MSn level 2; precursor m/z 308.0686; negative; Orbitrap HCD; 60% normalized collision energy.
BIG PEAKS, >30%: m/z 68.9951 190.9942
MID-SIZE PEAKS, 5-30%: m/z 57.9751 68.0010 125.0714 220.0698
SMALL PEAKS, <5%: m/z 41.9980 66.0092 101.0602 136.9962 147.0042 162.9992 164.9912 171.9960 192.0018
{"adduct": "[M-H]-", "neutral_mass": "309.0759", "candidate_formulas": "C11H14F3N3O2S (0.0 ppm), C10H17Cl2N5O2 (-0.2 ppm), C14H16FN3S2 (-3.5 ppm), C8H15F4N3O3S (-3.7 ppm); 25 CHNOPSFCl formulas within 5 ppm", "formula": "C11H14F3N3O2S", "fragments": "220.0698 C8H9F3N3O-; 68.9951 CF3-; 68.0010 C2N2O-", "diagnostic_ions": "41.9980 = cyanate", "smiles": "C1CN2C(=O)C(NC(=O)C(C)(C)C)(C(F)(F)F)N=C2S1"}
